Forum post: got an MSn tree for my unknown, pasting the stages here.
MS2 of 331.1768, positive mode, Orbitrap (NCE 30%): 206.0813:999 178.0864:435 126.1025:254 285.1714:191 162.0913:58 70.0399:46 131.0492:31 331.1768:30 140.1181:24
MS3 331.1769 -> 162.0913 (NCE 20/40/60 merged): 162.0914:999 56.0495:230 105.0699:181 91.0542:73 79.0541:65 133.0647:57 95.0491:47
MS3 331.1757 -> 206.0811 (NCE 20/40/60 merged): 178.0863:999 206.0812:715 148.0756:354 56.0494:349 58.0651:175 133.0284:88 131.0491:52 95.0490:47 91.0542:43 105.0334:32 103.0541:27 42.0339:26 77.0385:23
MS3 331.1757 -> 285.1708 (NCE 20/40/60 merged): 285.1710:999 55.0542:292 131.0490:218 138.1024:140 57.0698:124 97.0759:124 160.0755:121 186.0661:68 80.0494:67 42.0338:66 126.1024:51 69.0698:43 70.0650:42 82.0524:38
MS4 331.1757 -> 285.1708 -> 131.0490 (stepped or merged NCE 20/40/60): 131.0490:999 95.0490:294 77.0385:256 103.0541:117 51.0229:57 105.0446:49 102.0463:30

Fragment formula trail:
C17H23N4O3+ -(C7H11N3O2)-> C10H12NO+
C17H23N4O3+ -(C6H11N3)-> C11H12NO3+
C17H23N4O3+ -(CH2O2)-> C16H21N4O+ -(C7H14N4)-> C9H7O+
Adduct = [M+H]+
Formula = C17H22N4O3
Smiles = CC(C)Cn1ncnc1CN1CCOc2ccccc2C1C(=O)O
